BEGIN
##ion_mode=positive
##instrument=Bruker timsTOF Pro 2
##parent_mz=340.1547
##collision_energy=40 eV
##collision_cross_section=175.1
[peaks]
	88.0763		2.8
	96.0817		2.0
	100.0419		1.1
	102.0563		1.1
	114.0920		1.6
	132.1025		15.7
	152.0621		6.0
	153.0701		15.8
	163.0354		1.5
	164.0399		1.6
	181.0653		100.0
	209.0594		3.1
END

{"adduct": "[M+H]+", "precursor_ion": "C20H22NO4+", "formula": "C20H21NO4", "groups": "amide, alcohol, benzene ring, morpholine, furan", "smiles": "c12cc(CC(=O)N3CC(CO)OCC3C)oc1ccc1ccccc12"}
